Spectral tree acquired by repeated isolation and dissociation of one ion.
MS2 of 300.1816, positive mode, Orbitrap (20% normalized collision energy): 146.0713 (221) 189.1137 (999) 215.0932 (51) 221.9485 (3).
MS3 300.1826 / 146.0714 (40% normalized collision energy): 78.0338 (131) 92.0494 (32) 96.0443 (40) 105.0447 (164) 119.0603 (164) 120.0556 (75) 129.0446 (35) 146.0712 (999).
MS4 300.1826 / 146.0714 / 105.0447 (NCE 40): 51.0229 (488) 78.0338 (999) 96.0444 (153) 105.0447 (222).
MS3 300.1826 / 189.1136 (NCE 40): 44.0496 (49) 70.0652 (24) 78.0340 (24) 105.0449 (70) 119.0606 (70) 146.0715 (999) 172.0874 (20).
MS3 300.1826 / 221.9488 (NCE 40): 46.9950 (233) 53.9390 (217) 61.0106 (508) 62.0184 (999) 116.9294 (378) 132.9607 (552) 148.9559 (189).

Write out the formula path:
C16H22N5O+, minus C8H14N2O gives C8H8N3+, minus C2H3N gives C6H5N2+
C16H22N5O+, minus C6H9NO gives C10H13N4+
Question: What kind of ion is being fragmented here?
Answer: [M+H]+
Question: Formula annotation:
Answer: C16H21N5O
Question: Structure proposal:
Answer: N#Cc1cccnc1N1CCN(C(=O)NCC2CCC2)CC1
